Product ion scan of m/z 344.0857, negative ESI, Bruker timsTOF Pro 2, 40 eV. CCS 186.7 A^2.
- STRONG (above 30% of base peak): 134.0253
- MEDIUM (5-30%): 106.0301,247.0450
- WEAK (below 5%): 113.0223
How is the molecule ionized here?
[M-H]-
Propose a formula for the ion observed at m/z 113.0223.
C6H3F2-
Lost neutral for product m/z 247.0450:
C4H5N2O
What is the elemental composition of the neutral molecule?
C17H13F2N3O3
Unsaturation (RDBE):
12
Does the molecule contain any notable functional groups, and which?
amide, benzene ring, aryl fluoride
Compound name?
2,5-difluoro-N-{4-[(3-methyl-1,2,4-oxadiazol-5-yl)methoxy]phenyl}benzamide
Proposed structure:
Cc1noc(COc2ccc(NC(=O)c3cc(F)ccc3F)cc2)n1
